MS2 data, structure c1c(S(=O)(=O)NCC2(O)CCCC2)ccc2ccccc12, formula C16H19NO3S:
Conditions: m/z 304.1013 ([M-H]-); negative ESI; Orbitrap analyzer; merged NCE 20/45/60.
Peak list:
strong (>30%): 304.100 206.027 142.065
medium (5-30%): 191.016 143.049
weak (<5%): 63.962
